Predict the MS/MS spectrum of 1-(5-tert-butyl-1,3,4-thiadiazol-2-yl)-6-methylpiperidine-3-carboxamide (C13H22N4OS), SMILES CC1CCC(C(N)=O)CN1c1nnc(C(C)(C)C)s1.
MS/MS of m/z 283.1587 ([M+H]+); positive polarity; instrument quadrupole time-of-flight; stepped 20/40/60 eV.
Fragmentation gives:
abundant (> 30 %): 159.059 266.133 [C13H20N3OS+] 283.159 [C13H23N4OS+] | less abundant (5–30 %): 79.054 [C6H7+] 81.070 [C6H9+] 84.986 [C2HN2S+] 109.065 [C7H9O+] 126.092 [C7H12NO+] 141.049 [C6H9N2S+] 158.075 [C6H12N3S+] 170.075 [C7H12N3S+] 238.137 [C12H20N3S+] | low abundance (≤ 5 %): 77.039 [C6H5+] 80.053 91.055 [C7H7+] 108.081 [C7H10N+] 184.054 184.091 [C8H14N3S+] 196.090 [C9H14N3S+]
CCS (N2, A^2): 166.4
